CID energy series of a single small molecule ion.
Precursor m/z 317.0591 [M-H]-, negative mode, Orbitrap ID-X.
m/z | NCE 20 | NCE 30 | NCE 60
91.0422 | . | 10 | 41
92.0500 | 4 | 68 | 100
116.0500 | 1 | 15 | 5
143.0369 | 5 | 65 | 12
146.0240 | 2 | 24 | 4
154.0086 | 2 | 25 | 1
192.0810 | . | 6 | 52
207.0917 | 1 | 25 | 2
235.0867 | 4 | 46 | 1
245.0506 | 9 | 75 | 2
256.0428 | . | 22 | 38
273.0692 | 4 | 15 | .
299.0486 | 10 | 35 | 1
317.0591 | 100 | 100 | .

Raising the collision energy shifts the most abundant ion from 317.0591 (C15H13N2O4S-) to 92.0500 (C6H6N-).
Q: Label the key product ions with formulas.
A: 299.0486 C15H11N2O3S-, 273.0692 C14H13N2O2S-, 256.0428 C14H10NO2S-, 116.0500 C8H6N-, 92.0500 C6H6N-, 91.0422 C6H5N-
Q: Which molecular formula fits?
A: C15H14N2O4S
Q: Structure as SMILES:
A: O=C(C=Cc1cccc(S(=O)(=O)Nc2ccccc2)c1)NO
Q: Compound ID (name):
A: Belinostat
